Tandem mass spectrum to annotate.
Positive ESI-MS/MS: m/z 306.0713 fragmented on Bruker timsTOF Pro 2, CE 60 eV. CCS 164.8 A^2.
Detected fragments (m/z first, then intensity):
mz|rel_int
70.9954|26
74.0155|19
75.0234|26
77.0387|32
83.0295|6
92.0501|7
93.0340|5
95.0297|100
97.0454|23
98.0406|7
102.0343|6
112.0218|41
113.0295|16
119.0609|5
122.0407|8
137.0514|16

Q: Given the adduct [M+H]+, what is the neutral mass? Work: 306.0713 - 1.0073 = 305.0640 Da.
formula_candidates=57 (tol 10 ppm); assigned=C14H12FN3O2S; error=+2.0 ppm; rdbe=10
Fragment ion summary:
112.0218 C5H6NS+, loss of C9H7FN2O2
97.0454 C6H6F+, loss of C8H7N3O2S
95.0297 C6H4F+, loss of C8H9N3O2S
77.0387 C6H5+, loss of C8H8FN3O2S; phenyl
75.0234 C6H3+, loss of C8H10FN3O2S
The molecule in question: 3-[(2-fluorophenoxy)methyl]-5-[(2-methyl-1,3-thiazol-4-yl)methyl]-1,2,4-oxadiazole (C14H12FN3O2S), SMILES C(c1csc(C)n1)c1nc(COc2ccccc2F)no1.
